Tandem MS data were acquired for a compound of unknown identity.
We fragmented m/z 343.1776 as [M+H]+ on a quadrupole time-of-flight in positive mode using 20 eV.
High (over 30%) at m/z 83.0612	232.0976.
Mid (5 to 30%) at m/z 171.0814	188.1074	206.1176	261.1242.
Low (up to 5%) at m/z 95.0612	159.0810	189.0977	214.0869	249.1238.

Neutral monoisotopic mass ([M+H]+): 343.1776 - 1.0073 = 342.1703 Da
Within 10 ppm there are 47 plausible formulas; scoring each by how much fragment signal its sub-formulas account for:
C15H23FN4O4 0.0 ppm, 100%
C11H22N10OS +1.3 ppm, 100%
C9H24FN8O3P +3.0 ppm, 100%
C18H22N4O3 +3.3 ppm, 100%
C12H23N8O2P +6.3 ppm, 100%
Tied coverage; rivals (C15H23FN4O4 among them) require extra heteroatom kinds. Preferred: C18H22N4O3, +3.3 ppm, RDBE 10.
Here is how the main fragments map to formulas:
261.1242 C14H17N2O3+, loss of C4H6N2
249.1238 C13H17N2O3+, loss of C5H6N2
232.0976 C13H14NO3+, loss of C5H9N3
214.0869 C13H12NO2+, loss of C5H11N3O
206.1176 C12H16NO2+, loss of C6H7N3O
188.1074 C12H14NO+, loss of C6H9N3O2
171.0814 C12H11O+, loss of C6H12N4O2
95.0612 C5H7N2+, loss of C13H16N2O3
83.0612 C4H7N2+, loss of C14H16N2O3
Substructures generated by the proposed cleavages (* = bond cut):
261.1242 *CNC(=O)N1CCC(c2ccccc2C(=O)O)CC1
249.1238 *NC(=O)N1CCC(c2ccccc2C(=O)O)CC1
232.0976 *C(=O)N1CCC(c2ccccc2C(=O)O)CC1
214.0869 *C(=O)c1ccccc1C1CCN(C(*)=O)CC1
We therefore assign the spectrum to Cc1n[nH]cc1CNC(=O)N1CCC(c2ccccc2C(=O)O)CC1, a compound of formula C18H22N4O3.
